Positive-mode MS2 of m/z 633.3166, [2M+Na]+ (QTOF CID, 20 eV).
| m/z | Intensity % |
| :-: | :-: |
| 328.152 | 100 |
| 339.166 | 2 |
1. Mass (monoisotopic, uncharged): 305.1627
2. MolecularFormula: C17H23NO4
3. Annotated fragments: 328.152 C17H23NNaO4+
